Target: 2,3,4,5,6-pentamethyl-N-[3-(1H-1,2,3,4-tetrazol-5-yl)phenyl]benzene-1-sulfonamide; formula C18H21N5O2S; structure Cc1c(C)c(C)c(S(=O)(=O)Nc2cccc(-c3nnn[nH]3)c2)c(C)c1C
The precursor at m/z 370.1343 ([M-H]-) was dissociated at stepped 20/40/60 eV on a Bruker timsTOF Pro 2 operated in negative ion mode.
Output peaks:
370.1341 100 C18H20N5O2S-
342.1286 9
327.1180 5
314.1226 25
250.1601 5
211.0799 8 C11H15O2S-
210.0722 7
196.0563 3
195.0109 3
159.0556 16
146.1101 2 C11H14-
131.0491 8
118.0663 3
